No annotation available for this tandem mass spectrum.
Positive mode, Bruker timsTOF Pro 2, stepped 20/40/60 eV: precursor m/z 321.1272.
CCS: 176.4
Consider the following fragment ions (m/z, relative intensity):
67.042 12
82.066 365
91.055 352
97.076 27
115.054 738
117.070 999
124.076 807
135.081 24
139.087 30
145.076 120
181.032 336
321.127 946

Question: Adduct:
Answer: [M+H]+
Question: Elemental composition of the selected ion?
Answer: C16H21N2O3S+
Question: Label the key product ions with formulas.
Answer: 124.076 C7H10NO+, 117.070 C9H9+, 115.054 C9H7+, 91.055 C7H7+, 82.066 C5H8N+
Question: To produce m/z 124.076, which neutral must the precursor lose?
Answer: C9H11NO2S
Question: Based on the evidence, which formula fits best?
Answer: C16H20N2O3S
Question: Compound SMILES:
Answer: Cc1noc(C)c1CCNS(=O)(=O)c1ccc2c(c1)CCC2
